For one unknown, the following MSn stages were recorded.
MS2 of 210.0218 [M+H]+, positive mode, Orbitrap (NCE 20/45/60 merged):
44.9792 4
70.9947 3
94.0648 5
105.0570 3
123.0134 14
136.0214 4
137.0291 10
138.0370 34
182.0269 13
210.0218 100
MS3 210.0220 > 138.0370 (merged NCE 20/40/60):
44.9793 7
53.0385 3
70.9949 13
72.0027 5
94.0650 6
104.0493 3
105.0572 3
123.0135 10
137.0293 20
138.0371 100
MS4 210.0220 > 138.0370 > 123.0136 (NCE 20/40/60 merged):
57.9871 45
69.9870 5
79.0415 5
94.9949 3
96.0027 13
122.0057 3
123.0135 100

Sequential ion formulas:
C9H8NO3S+ -(C2O3)-> C7H8NS+ -(CH3)-> C6H5NS+
{"formula": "C9H7NO3S", "smiles": "Cc1sc(-c2ccco2)nc1C(=O)O", "name": "2-(furan-2-yl)-5-methyl-1,3-thiazole-4-carboxylic acid"}
